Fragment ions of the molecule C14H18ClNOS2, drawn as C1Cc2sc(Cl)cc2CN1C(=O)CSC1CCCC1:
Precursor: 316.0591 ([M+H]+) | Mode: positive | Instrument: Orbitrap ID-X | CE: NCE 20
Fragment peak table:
Major	174.0138 [C7H9ClNS+] 247.9962 [C9H11ClNOS2+] 316.0588 [C14H19ClNOS2+]
Moderate	102.0006 [C3H4NOS+] 156.9871 [C7H6ClS+] 212.0197 [C9H10NOS2+]
Minor	104.0162 [C3H6NOS+] 115.0574 [C6H11S+] 116.0163 [C4H6NOS+] 125.0053 [C6H5OS+] 144.9872 [C6H6ClS+]
